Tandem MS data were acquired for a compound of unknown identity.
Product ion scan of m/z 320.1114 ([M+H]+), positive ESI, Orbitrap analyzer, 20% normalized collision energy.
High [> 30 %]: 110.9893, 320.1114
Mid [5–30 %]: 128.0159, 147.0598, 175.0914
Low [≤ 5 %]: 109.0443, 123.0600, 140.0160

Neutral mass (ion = [M+H]+): 320.1114 - 1.0073 = 319.1041 Da.
How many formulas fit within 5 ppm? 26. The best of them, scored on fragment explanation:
C17H18FNO2S -0.3 ppm, 100%
C8H20F2N5O2PS -0.7 ppm, 27%
C20H17NOS +3.3 ppm, 88%
C14H19F2NO3S -3.9 ppm, 100%
C10H15F2N7OS +4.5 ppm, 95%
Fragments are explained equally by C17H18FNO2S and C14H19F2NO3S; identified formula C17H18FNO2S (-0.3 ppm, RDBE 9).
What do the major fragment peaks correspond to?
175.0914 C12H12F+, loss of C5H7NO2S
147.0598 C10H8F+, loss of C7H11NO2S
128.0159 C5H6NOS+, loss of C12H13FO
110.9893 C5H3OS+, loss of C12H16FNO
Candidate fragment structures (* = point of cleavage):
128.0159 *NC(=O)c1ccsc1
110.9893 *C(=O)c1ccsc1
Candidate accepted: O=C(NCC1(c2ccc(F)cc2)CCOCC1)c1ccsc1, C17H18FNO2S.
